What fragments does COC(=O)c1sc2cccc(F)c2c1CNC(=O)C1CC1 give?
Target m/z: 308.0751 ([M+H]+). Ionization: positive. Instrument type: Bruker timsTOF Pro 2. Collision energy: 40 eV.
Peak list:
**tall, >30%** 193.013, 223.023
**medium, 5-30%** 165.018
**short, <5%** 178.997, 195.029
CCS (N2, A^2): 163.7
